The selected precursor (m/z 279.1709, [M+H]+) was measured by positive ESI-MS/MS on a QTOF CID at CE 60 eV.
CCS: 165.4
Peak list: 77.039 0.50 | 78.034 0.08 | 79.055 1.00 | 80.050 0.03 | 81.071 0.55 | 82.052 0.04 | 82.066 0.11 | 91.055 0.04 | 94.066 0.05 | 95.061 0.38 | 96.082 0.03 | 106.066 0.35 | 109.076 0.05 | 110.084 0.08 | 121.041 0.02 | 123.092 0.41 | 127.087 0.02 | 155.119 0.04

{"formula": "C15H22N2O3", "groups": "methoxy", "smiles": "COCC1(c2noc(C3CC34CCOC4)n2)CCCC1"}
